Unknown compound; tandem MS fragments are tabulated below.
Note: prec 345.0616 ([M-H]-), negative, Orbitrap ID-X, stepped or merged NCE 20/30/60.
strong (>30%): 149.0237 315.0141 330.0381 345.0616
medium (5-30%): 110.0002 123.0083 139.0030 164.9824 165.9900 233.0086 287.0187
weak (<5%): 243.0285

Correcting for [M-H]-, the parent compound comes out at 345.0616 + 1.0073 = 346.0689 Da.
For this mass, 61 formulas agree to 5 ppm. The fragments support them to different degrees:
C17H14O8 0.0 ppm, 100%
C15H16F2O5S +0.7 ppm, 100%
C13H18F4O2S2 +1.3 ppm, 98%
C8H16F2N6O3S2 -1.3 ppm, 100%
C10H14N6O6S -2.0 ppm, 98%
Coverage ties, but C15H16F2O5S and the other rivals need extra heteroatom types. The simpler C17H14O8 is right (0.0 ppm; RDBE 11).
Subformula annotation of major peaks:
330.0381 C16H10O8-, loss of a methyl radical (CH3)
315.0141 C15H7O8-, loss of C2H6
287.0187 C14H7O7-, loss of C3H6O
149.0237 C8H5O3-, loss of C9H8O5
123.0083 C6H3O3-, loss of C11H10O5
Structural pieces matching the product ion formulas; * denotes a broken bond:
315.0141 *Oc1c(O)ccc(O)c1-c1cc(=O)c2c(O)cc(O)c(O*)c2o1
123.0083 *Oc1c(O)ccc(O)c1*
NP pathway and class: Shikimates and Phenylpropanoids / Flavonoids / Flavones
Best-known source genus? Scutellaria
What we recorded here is Ganhuangenin, with formula C17H14O8 and SMILES COc1c(O)ccc(O)c1-c1cc(=O)c2c(O)cc(O)c(OC)c2o1.
